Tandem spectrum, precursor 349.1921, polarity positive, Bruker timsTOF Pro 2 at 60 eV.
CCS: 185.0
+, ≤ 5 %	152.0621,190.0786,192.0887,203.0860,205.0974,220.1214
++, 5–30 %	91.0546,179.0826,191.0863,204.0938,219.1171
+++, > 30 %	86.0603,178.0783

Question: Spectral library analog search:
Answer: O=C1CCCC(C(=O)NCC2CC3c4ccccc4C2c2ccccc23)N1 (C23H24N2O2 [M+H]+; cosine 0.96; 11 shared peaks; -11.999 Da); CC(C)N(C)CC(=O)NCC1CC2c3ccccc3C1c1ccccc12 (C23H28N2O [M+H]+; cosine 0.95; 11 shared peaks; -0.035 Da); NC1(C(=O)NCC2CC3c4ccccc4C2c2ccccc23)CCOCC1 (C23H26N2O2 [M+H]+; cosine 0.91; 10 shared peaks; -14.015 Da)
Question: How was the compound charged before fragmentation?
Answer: [M+H]+
Question: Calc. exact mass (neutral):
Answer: 348.1838
Question: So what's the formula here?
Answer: C22H24N2O2
Question: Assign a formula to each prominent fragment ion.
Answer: 191.0863 C15H11+; 178.0783 C14H10+; 86.0603 C4H8NO+
Question: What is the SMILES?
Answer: c1ccc2c(c1)C1c3ccccc3C2CC1CNC(=O)C1COCCN1
